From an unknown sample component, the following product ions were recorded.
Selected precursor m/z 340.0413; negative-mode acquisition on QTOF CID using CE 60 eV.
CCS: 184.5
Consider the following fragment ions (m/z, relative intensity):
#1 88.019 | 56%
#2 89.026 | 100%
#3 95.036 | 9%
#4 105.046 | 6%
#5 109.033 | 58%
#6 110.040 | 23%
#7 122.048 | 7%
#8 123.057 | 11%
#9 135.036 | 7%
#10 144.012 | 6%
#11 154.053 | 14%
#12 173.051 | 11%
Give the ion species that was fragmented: [M-H]-. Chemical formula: C13H12FN3O5S. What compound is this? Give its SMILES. Cn1cc(S(=O)(=O)Nc2ccc(C(=O)O)c(F)c2)cc1C(N)=O. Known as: 4-(5-carbamoyl-1-methyl-1H-pyrrole-3-sulfonamido)-2-fluorobenzoic acid.
